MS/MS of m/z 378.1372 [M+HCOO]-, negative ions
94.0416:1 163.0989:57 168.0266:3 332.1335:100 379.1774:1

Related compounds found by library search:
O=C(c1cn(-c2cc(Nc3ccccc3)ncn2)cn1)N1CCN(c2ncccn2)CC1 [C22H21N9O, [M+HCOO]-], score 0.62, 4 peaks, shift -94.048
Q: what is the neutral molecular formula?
C16H17F2N5O
Exercise: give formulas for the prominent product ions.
332.1335 C16H16F2N5O-, 168.0266 C8H4F2NO-, 163.0989 C8H11N4-
What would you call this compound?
N-[(3,4-difluorophenyl)methyl]-4-(pyridazin-3-yl)piperazine-1-carboxamide
Structure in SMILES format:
O=C(NCc1ccc(F)c(F)c1)N1CCN(c2cccnn2)CC1
Instrument:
Bruker timsTOF Pro 2
Which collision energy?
20 eV
CCS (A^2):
189.7
